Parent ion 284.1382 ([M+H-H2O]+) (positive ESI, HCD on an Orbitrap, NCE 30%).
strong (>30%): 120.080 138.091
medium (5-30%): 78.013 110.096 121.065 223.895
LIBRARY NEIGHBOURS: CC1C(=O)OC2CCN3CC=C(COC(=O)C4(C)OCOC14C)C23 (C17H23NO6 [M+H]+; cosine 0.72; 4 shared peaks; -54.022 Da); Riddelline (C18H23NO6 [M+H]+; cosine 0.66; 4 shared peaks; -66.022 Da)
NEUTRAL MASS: 301.1426
CANDIDATE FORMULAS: C11H19F4N3O2 (+0.5 ppm), C8H23N5O5S (-1.7 ppm), C13H23ClF3NO (-1.8 ppm), C16H19N3O3 (-3.8 ppm); 15 CHNOPSFCl formulas within 5 ppm
FORMULA: C16H19N3O3
FRAGMENTS: 138.091 C8H12NO+, 121.065 C8H9O+, 120.080 C8H10N+, 110.096 C7H12N+
CLASS: Organoheterocyclic compounds > Diazanaphthalenes
NP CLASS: Alkaloids > Anthranilic acid alkaloids > Quinazoline alkaloids
SMILES: O=C(CC1NCCCC1O)Cn1cnc2ccccc2c1=O
NAME: Febrifugine
